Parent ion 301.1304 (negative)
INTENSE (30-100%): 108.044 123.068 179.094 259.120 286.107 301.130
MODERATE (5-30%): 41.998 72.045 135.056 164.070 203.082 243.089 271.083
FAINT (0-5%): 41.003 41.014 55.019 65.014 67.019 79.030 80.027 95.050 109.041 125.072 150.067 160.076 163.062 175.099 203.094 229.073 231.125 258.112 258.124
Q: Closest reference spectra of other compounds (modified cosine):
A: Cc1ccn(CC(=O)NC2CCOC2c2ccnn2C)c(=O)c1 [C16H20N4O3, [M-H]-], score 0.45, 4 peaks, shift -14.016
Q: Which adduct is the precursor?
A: [M-H]-
Q: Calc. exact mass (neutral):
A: 302.1379
Q: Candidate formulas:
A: C11H23FO8 (-0.1 ppm), C15H18N4O3 (-0.7 ppm), C12H22ClF3N2O (+1.3 ppm), C10H19ClN8O (+2.1 ppm), C10H18F4N4O2 (+3.6 ppm); 17 CHNOPSFCl formulas within 5 ppm
Q: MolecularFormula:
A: C15H18N4O3
Q: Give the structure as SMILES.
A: C1(C)Cc2c(NC(=O)c3cc(C)oc3C)nn(C)c2NC1=O
Q: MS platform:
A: Orbitrap ID-X, MSn scans merged into one pseudo-MS2
Q: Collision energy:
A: stepped or merged NCE 20/40/45/60
